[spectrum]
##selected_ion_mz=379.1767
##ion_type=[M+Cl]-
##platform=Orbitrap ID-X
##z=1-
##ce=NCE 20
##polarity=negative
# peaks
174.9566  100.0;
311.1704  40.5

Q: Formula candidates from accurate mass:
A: C16H24N8O (0.0 ppm), C16H32N4S2 (+1.3 ppm), C13H25FN8O2 (-3.3 ppm); 12 CHNOPSFCl formulas within 5 ppm
Q: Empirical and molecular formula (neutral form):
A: C16H24N8O
